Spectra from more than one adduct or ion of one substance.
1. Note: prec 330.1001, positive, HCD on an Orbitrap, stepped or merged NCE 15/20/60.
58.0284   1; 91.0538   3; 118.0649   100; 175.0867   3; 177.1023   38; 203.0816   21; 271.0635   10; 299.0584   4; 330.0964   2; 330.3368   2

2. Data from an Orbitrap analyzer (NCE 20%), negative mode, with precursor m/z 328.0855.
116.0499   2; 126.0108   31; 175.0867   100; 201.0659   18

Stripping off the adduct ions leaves 329.0928 from 330.1001 as [M+H]+, 329.0928 from 328.0855 as [M-H]-.
formula: C17H16ClN3O2
fragments: from the [M+H]+ precursor, 299.0584 C16H12ClN2O2+, 271.0635 C15H12ClN2O+, 203.0816 C11H11N2O2+, 177.1023 C10H13N2O+, 118.0649 C8H8N+
smiles: c1cccc2c1CC(C(=O)NC)N2C(=O)Nc1ccccc1Cl
